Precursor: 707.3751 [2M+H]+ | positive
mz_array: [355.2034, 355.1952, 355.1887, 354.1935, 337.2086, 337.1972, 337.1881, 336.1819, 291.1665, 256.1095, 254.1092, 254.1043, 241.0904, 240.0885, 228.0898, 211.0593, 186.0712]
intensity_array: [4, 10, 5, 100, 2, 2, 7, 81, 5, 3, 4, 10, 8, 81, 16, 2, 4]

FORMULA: C19H23N5O2
SMILES: O=c1[nH]c(NCC(O)C2CCCCC2)nc2c1cnn2-c1ccccc1
INSTRUMENT: Bruker timsTOF Pro 2
COLLISION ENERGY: 60 eV
CCS: 282.7
